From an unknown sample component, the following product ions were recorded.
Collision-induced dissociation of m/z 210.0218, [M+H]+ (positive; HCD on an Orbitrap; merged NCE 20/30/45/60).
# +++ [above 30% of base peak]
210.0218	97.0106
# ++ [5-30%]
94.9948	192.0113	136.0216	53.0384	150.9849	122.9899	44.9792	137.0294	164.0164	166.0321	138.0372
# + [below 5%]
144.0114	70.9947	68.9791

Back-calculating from [M+H]+, 210.0218 - 1.0073 yields a neutral mass of 209.0145 Da.
Candidate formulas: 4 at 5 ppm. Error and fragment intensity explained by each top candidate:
C7H9F2NS2 +0.4 ppm, 58%
C9H7NO3S -0.7 ppm, 100%
C7HF2N5O -1.9 ppm, 3%
C6H5F2NO5 +4.5 ppm, 6%
Note: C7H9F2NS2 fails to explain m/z 192.0113, but C9H7NO3S accounts for it as C9H6NO2S+.
Fragment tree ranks C9H7NO3S first (-0.7 ppm, RDBE 7).
Major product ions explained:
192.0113 C9H6NO2S+, loss of water (H2O)
164.0164 C8H6NOS+, loss of formic acid (or H2O + CO) (CH2O2)
137.0294 C7H7NS+, loss of C2HO3
136.0216 C7H6NS+, loss of C2H2O3
53.0384 C4H5+, loss of C5H3NO3S
Assigned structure Cc1nc(-c2cc(C(=O)O)co2)cs1; molecular formula C9H7NO3S.
